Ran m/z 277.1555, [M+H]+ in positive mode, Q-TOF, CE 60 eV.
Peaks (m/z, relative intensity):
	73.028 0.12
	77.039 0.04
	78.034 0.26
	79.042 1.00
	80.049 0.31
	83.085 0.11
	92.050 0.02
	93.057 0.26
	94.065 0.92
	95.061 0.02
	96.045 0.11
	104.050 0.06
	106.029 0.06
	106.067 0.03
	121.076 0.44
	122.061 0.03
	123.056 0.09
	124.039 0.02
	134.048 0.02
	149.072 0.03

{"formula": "C15H20N2O3", "smiles": "O=C(NCCOC(=O)C1CCCCC1)c1ccncc1", "name": "2-[(pyridin-4-yl)formamido]ethyl cyclohexanecarboxylate"}
